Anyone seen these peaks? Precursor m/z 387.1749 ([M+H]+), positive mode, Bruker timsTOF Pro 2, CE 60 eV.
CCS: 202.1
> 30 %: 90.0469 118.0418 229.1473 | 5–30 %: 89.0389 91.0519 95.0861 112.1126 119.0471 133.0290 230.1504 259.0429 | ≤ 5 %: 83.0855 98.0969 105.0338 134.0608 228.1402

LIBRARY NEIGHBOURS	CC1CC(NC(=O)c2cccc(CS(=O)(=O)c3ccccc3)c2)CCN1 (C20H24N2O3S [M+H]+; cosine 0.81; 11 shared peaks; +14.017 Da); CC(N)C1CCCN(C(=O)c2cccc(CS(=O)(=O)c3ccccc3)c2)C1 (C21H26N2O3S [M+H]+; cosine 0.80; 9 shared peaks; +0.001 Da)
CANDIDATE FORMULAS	C26H23FO2 (-1.5 ppm), C20H31ClO3S (-1.6 ppm), C21H26N2O3S (+3.1 ppm), C16H33Cl2N2O2P (+5.1 ppm); 99 CHNOPSFCl formulas within 10 ppm
FORMULA	C21H26N2O3S
FRAGMENTS	259.0429 C14H11O3S+, 229.1473 C15H19NO+, 134.0608 C8H8NO+, 118.0418 C8H6O+, 112.1126 C7H14N+, 95.0861 C7H11+, 90.0469 C7H6+, 89.0389 C7H5+
SMILES	CC1CCCN(C(=O)c2cccc(CS(=O)(=O)c3ccccc3)c2)C1CN
NAME	1-(1-{3-[(benzenesulfonyl)methyl]benzoyl}-3-methylpiperidin-2-yl)methanamine
